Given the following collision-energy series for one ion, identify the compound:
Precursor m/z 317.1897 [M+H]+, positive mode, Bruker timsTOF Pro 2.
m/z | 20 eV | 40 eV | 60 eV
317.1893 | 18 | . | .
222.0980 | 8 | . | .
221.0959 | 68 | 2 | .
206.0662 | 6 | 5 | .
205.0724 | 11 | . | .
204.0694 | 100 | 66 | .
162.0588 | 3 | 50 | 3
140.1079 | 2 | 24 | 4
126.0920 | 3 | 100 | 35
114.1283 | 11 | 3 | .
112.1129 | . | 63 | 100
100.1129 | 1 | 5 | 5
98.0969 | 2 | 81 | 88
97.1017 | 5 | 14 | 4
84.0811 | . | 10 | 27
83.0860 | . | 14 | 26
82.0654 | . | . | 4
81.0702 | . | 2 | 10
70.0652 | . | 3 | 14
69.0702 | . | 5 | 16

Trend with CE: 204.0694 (C8H14NO3S+) dominant early, 112.1129 (C7H14N+) dominant late.
Fragments	221.0959 C8H17N2O3S+; 204.0694 C8H14NO3S+; 162.0588 C6H12NO2S+; 140.1079 C8H14NO+; 126.0920 C7H12NO+; 114.1283 C7H16N+; 112.1129 C7H14N+; 98.0969 C6H12N+
Formula	C15H28N2O3S
Smiles	CC1CCC(NS(=O)(=O)CC(=O)N2CCCC(C)C2)CC1
